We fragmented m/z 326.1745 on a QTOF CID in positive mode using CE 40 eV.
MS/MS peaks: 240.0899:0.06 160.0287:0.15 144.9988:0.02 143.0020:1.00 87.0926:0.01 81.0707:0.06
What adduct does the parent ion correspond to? [M+H]+
How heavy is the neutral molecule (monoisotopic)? 325.1669
Formulas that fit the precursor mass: C15H24ClN5O (+0.9 ppm), C15H32ClNS2 (+2.3 ppm), C10H24FN7O2S (-7.4 ppm); 33 CHNOPSFCl formulas within 10 ppm
State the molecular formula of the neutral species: C15H24ClN5O
Does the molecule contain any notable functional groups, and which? amide, secondary amine, tertiary amine, piperazine, pyrazole, aryl chloride
Best-matching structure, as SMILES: Cn1cc(Cl)c(C(=O)NC2CCC(N3CCNCC3)CC2)n1
